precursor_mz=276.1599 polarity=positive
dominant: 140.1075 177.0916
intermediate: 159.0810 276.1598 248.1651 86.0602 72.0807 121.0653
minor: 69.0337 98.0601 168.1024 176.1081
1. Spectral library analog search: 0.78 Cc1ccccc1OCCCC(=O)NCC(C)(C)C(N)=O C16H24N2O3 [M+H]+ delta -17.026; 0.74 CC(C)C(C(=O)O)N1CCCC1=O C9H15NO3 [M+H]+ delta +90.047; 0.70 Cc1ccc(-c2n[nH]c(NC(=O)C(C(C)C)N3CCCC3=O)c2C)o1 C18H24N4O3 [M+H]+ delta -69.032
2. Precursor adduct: [M+H-NH3]+
3. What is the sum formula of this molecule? C16H24N2O3
4. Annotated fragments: 248.1651 C15H22NO2+; 177.0916 C11H13O2+; 159.0810 C11H11O+; 140.1075 C8H14NO+; 121.0653 C8H9O+; 86.0602 C4H8NO+; 72.0807 C4H10N+; 69.0337 C4H5O+
5. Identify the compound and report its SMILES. Cc1ccc(OCCCC(=O)NCC(C)(C)C(N)=O)cc1
6. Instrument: Bruker timsTOF Pro 2
7. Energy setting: 20 eV
8. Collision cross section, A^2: 166.8
